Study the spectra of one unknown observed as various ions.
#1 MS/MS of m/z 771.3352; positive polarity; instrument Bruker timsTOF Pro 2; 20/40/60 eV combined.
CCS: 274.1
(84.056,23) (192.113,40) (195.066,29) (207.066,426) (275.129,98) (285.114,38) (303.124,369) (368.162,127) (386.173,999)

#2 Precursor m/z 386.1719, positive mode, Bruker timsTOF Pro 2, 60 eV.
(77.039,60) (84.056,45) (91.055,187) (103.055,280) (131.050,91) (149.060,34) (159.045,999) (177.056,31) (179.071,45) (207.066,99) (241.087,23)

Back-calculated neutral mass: 385.1640 from 771.3352 as [2M+H]+; 385.1646 from 386.1719 as [M+H]+.
Molecular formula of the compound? C20H23N3O5. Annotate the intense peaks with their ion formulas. from the [2M+H]+ precursor, 386.173 C20H24N3O5+; 368.162 C20H22N3O4+; 192.113 C10H14N3O+. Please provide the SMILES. COc1c(C)c2c(c(O)c1CC=C(C)CCC(=O)Nc1cn[nH]c1)C(=O)OC2.
